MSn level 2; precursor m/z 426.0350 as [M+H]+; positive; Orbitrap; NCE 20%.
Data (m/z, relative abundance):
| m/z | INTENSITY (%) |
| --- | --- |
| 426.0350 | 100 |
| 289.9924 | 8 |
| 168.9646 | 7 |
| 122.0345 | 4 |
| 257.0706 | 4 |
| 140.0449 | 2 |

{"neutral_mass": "425.0288", "formula": "C19H13BrFN5O", "fragments": "168.9646 C7H6Br+", "smiles": "Fc1ccccc1-c1noc(-c2cncnc2NCc2ccccc2Br)n1"}
